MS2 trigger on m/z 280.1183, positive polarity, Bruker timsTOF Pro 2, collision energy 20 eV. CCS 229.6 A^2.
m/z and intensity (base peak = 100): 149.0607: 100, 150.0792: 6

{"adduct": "[M+H]+", "neutral_mass": "279.1107", "formula": "C14H17NO5", "groups": "carboxylic acid, amide, methoxy, benzene ring, morpholine", "smiles": "COc1ccc(C(=O)N2CCOCC2C(=O)O)c(C)c1"}
